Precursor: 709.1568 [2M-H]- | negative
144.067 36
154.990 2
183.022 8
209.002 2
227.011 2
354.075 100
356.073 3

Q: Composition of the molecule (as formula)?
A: C16H18ClNO6
Q: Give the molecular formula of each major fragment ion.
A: 354.075 C16H17ClNO6-; 183.022 C9H8ClO2-; 144.067 C6H10NO3-
Q: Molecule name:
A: 2-{4-[2-(8-chloro-2,3-dihydro-1,4-benzodioxin-6-yl)acetyl]morpholin-2-yl}acetic acid
Q: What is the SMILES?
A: O=C(O)CC1CN(C(=O)Cc2cc(Cl)c3c(c2)OCCO3)CCO1
Q: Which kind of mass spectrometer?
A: Bruker timsTOF Pro 2
Q: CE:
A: 20/40/60 eV combined
Q: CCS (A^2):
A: 240.8
